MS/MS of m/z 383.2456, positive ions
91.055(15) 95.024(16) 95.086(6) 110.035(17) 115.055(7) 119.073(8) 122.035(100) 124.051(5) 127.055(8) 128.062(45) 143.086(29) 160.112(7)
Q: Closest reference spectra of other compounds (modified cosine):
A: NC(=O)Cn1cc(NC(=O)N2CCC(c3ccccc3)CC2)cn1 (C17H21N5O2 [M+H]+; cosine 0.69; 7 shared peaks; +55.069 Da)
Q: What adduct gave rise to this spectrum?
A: [M+H]+
Q: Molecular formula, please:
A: C22H30N4O2
Q: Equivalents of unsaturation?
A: 10
Q: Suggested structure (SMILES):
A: c12c(C(=O)NCC3(c4ccccc4)CC(O)C3)cnn1C(C(C)(C)C)CCN2
Q: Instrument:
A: Bruker timsTOF Pro 2
Q: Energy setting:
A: 60 eV
Q: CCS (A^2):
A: 202.1
